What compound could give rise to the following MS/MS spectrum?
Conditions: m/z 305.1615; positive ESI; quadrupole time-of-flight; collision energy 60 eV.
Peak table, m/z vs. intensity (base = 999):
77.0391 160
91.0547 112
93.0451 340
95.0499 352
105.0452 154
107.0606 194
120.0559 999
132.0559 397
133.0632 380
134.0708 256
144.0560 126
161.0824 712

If [M+H]+ is correct, the neutral compound is 305.1615 - 1.0073 = 304.1542 Da.
A 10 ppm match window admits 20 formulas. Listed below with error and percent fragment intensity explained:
C15H20N4O3 +2.2 ppm, 100%
C13H25N2O4P -3.2 ppm, 87%
C13H17FN8 -5.9 ppm, 92%
Anyone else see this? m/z 95.0499 fits C6H7O+ from C15H20N4O3 but nothing from C13H17FN8.
Formula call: C15H20N4O3 | +2.2 ppm | RDBE 8
Fragment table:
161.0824 C8H9N4+, loss of C7H12O3
144.0560 C8H6N3+, loss of C7H15NO3
134.0708 C7H8N3+, loss of C8H13NO3
132.0559 C7H6N3+, loss of C8H15NO3
120.0559 C6H6N3+, loss of C9H15NO3
95.0499 C6H7O+, loss of C9H14N4O2
77.0391 C6H5+, loss of C9H16N4O3
Cleavage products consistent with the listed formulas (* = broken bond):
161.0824 *CNc1nccn2nc(C)cc12
134.0708 *c1nccn2nc(C)cc12
132.0559 *c1nccn2nc(C)cc12
120.0559 *c1cc2c(*)nccn2n1
What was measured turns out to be Cc1cc2c(NCC(C(=O)O)C3CCOCC3)nccn2n1, i.e. C15H20N4O3.
